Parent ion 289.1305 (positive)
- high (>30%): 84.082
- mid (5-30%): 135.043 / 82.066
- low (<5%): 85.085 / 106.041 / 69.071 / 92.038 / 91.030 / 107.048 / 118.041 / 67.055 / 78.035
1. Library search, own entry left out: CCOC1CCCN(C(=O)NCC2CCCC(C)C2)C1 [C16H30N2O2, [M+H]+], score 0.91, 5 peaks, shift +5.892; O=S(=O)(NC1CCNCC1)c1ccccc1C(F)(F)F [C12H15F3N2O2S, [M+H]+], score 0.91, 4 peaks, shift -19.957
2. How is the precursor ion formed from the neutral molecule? [M+H]+
3. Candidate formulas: C14H16N4O3 (+3.4 ppm), C8H17N8O2P (+7.0 ppm), C9H22F2N4S2 (-7.5 ppm), C13H20O7 (+8.1 ppm), C9H14F2N8O (-9.2 ppm); 29 CHNOPSFCl formulas within 10 ppm
4. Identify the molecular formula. C14H16N4O3
5. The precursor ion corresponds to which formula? C14H17N4O3+
6. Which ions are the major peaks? 84.082 C5H10N+; 82.066 C5H8N+
7. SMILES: COc1ncccc1-c1noc(C2(C)CCCNC2=O)n1
8. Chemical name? 3-[3-(2-methoxypyridin-3-yl)-1,2,4-oxadiazol-5-yl]-3-methylpiperidin-2-one
9. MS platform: Bruker timsTOF Pro 2
10. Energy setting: 60 eV
11. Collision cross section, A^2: 163.5
